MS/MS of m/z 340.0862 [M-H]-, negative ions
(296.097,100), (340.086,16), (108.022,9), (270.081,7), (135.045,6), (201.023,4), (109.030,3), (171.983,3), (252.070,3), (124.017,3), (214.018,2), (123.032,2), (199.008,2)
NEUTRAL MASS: 341.0933
CANDIDATE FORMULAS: C15H19NO6S (+0.5 ppm), C12H20FNO7S (-2.9 ppm), C24H11N3 (-5.3 ppm), C13H18F3NO4S (+7.7 ppm); 76 CHNOPSFCl formulas within 10 ppm
FORMULA: C15H19NO6S
PRECURSOR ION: C15H18NO6S-
FRAGMENTS: 296.097 C14H18NO4S-, 270.081 C12H16NO4S-, 108.022 C6H4O2-
SMILES: O=C(O)CC1CCCCN1S(=O)(=O)c1cccc2c1OCCO2
INSTRUMENT: Bruker timsTOF Pro 2
COLLISION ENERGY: 20/40/60 eV combined
CCS: 170.9
